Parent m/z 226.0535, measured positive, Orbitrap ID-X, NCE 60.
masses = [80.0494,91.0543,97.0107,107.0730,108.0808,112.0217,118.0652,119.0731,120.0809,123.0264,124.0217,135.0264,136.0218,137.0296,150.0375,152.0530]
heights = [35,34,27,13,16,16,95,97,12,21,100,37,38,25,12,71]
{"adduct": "[M+H]+", "formula": "C10H11NO3S", "smiles": "O=C(O)CN1C(=O)CCCc2sccc21"}
